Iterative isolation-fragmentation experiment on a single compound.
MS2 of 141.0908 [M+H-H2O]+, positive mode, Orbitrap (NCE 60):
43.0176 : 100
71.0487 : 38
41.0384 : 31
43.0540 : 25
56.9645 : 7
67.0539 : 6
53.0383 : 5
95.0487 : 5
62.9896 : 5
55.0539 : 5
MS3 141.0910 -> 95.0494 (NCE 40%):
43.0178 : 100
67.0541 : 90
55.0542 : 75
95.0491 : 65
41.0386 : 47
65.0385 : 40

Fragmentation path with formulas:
C8H13O2+ -(C2H6O)-> C6H7O+
Formula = C8H14O3
Smiles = CC(CC1CCCO1)C(=O)O
Name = 2-methyl-3-(oxolan-2-yl)propanoic Acid
